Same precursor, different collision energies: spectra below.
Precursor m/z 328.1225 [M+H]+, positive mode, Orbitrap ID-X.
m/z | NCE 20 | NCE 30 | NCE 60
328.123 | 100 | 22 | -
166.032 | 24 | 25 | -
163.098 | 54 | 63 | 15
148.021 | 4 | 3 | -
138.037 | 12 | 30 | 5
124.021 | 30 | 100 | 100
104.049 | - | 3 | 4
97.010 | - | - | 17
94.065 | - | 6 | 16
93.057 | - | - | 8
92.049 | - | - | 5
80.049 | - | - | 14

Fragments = 166.032 C8H8NOS+, 163.098 C8H11N4+, 138.037 C7H8NS+, 94.065 C6H8N+
Formula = C16H17N5OS
Smiles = CC(C)c1nnc2ccc(SCC(=O)Nc3ccccc3)nn12
